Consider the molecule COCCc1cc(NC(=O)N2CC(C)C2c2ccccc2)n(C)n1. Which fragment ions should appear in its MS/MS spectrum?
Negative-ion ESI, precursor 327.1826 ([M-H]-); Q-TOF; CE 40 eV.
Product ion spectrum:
92.048 26
95.024 19
120.057 29 C6H6N3-
142.064 11
149.050 15
179.095 100 C8H11N4O-
180.078 52 C8H10N3O2-
183.099 19
Collision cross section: 266.8
